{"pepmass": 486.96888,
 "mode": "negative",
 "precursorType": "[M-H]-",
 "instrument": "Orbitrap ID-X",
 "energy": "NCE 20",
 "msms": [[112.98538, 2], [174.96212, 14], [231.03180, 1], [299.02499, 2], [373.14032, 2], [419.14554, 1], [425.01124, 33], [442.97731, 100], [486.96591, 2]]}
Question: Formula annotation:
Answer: C19H15Cl3N2O5S
Question: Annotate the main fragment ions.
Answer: 174.96212 C6H4ClO2S-
Question: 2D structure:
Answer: O=C(O)c1cc2c(Cl)c(N3CCN(S(=O)(=O)c4c(Cl)cccc4Cl)CC3)ccc2o1
Question: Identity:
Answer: Vonafexor
